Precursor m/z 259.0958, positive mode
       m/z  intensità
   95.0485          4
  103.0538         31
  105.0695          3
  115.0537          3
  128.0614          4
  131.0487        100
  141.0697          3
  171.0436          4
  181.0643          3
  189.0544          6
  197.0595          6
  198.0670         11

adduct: [M+H]+
formula: C15H14O4
rdbe: 9
class: Phenylpropanoids and polyketides / Coumarins and derivatives
np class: Shikimates and Phenylpropanoids > Coumarins > Simple coumarins
smiles: C=C(C)C(=O)Cc1c(OC)ccc2ccc(=O)oc12
name: Murrayone
main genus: Murraya
instrument: Orbitrap ID-X
collision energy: NCE 60%
